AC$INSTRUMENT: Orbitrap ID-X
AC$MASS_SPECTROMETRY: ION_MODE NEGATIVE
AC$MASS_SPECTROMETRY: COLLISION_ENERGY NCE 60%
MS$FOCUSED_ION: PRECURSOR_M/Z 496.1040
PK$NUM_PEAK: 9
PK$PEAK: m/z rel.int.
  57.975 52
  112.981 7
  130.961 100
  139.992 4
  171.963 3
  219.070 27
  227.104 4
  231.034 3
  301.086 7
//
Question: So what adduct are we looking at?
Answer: [M-H]-
Question: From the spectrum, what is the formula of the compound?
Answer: C22H23N7OS3
Question: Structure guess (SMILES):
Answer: CCn1c(SCC(=O)Nc2nnc(SCc3cccc(C)c3)s2)nnc1-c1ccc(N)cc1
